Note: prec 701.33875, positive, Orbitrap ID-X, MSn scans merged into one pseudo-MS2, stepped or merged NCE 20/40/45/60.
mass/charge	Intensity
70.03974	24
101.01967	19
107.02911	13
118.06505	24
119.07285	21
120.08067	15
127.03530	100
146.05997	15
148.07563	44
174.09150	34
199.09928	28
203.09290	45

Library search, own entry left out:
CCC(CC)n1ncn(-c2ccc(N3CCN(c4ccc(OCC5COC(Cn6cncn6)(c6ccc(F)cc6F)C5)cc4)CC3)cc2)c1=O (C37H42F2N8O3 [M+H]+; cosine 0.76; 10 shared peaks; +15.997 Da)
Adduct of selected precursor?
[M+H]+
Molecular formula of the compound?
C37H42F2N8O4
Formula, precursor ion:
C37H43F2N8O4+
Name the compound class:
Organoheterocyclic compounds > Diazinanes > Piperazines
Which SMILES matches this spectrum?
CCC(C(C)O)n1ncn(-c2ccc(N3CCN(c4ccc(OCC5COC(Cn6cncn6)(c6ccc(F)cc6F)C5)cc4)CC3)cc2)c1=O
Annotated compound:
Posaconazole
